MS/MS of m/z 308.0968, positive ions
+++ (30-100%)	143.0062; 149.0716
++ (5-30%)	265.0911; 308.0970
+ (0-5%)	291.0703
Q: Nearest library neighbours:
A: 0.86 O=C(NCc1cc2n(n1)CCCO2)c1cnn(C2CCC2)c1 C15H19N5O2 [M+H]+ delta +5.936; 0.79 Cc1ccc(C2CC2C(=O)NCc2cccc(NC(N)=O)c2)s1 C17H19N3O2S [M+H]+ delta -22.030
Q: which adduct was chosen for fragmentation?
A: [M+H]+
Q: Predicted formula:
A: C15H15ClFN3O
Q: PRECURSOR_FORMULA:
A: C15H16ClFN3O+
Q: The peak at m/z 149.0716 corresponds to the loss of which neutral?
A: C7H7ClFN
Q: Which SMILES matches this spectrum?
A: Cn1nc(C(=O)NCc2ccc(F)c(Cl)c2)cc1C1CC1
Q: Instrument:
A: Bruker timsTOF Pro 2
Q: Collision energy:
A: 20 eV
Q: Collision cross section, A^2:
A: 175.9
